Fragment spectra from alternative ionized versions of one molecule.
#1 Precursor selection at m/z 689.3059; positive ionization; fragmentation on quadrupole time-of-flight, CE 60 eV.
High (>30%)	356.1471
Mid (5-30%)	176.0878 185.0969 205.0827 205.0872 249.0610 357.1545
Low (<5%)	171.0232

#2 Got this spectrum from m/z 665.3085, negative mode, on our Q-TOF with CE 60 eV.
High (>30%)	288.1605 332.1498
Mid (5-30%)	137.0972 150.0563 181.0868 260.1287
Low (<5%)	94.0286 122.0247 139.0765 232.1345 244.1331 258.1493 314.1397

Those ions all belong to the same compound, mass 333.1583 from 689.3059 as [2M+Na]+, 333.1579 from 665.3085 as [2M-H]-.
{"formula": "C18H23NO5", "fragments": "from the [2M-H]- precursor, 332.1498 C18H22NO5-; 288.1605 C17H22NO3-; 260.1287 C15H18NO3-; 150.0563 C8H8NO2-; 137.0972 C9H13O-", "smiles": "O=C(O)CC1(CC(=O)Nc2cccc3c2OCCO3)CCCCC1", "name": "2-(1-{[(2,3-dihydro-1,4-benzodioxin-5-yl)carbamoyl]methyl}cyclohexyl)acetic acid"}
